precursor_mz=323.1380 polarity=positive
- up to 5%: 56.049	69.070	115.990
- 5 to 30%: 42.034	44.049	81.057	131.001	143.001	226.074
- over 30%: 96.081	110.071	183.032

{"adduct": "[M+H]+", "formula": "C14H19ClN6O", "smiles": "c1nc(OC2CCN(Cc3nnc(C)n3C)CC2)ncc1Cl", "instrument": "Orbitrap ID-X", "collision_energy": "60% (normalized)"}
